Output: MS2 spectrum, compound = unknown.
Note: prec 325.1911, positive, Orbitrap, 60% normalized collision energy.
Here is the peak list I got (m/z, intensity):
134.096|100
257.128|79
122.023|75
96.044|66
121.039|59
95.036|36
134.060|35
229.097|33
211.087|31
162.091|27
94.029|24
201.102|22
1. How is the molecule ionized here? [M+H]+
2. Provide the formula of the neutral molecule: C20H24N2O2
3. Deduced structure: CCN(C(=O)c1ccnc(OC2CCCC2)c1)c1ccccc1C
4. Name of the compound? 2-(cyclopentyloxy)-N-ethyl-N-(o-tolyl)isonicotinamide
